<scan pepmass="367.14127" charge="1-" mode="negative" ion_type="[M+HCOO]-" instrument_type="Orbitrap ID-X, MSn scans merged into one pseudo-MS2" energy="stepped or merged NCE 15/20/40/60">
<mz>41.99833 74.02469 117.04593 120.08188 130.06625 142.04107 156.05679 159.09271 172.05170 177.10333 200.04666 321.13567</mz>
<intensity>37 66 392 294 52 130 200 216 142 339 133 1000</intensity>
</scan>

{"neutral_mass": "322.1430", "candidate_formulas": "C9H20FN8O2P (-0.1 ppm), C18H18N4O2 (+0.3 ppm), C12H23ClF4N2O (-1.4 ppm); 20 CHNOPSFCl formulas within 5 ppm", "formula": "C18H18N4O2", "smiles": "Cc1cccc(C)c1NC(=O)CNC(=O)c1ccc2[nH]ncc2c1", "name": "N-(2,6-dimethylphenyl)-2-[(1H-indazol-5-yl)formamido]acetamide"}
